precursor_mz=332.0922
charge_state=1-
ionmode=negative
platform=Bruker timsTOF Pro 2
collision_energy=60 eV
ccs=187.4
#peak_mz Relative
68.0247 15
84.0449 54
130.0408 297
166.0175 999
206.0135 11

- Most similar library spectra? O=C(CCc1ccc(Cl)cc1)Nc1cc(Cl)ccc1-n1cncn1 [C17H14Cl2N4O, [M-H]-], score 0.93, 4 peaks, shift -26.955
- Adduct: [M-H]-
- Chemical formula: C15H16ClN5O2
- Compound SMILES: C(CC(=O)Nc1cc(Cl)ccc1-n1cncn1)N1CCCC1=O
